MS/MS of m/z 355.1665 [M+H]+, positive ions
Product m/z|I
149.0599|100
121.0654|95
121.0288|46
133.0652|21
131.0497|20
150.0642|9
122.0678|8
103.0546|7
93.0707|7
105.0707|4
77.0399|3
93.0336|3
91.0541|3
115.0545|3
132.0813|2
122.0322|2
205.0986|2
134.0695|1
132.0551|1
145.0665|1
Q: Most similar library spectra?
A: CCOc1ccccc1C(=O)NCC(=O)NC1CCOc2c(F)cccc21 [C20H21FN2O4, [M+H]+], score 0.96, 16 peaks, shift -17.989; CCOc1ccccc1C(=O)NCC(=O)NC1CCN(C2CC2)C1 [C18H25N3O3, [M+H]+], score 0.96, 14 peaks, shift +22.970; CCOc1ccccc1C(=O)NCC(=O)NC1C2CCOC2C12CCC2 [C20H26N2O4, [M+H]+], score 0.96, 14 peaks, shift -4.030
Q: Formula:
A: C20H22N2O4
Q: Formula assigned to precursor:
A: C20H23N2O4+
Q: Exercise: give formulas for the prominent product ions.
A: 149.0599 C9H9O2+; 121.0654 C8H9O+; 121.0288 C7H5O2+
Q: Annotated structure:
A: CCOc1ccccc1C(=O)NCC(=O)NC1c2ccccc2CC1O
Q: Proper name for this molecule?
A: 2-[(2-ethoxyphenyl)formamido]-N-(2-hydroxy-2,3-dihydro-1H-inden-1-yl)acetamide
Q: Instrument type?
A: Bruker timsTOF Pro 2
Q: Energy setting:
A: 40 eV
Q: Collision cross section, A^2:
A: 263.6
